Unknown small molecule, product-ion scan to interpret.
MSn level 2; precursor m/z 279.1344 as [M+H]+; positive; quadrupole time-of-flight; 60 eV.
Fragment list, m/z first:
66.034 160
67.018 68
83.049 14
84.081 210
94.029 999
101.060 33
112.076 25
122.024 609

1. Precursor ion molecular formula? C14H19N2O4+
2. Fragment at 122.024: C6H4NO2+
3. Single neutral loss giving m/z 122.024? C8H15NO2
4. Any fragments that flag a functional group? 84.081 = tetrahydropyridinium (piperidine type)
5. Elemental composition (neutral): C14H18N2O4
6. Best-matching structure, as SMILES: CCOC(=O)C1CCCN(C(=O)c2cccnc2O)C1
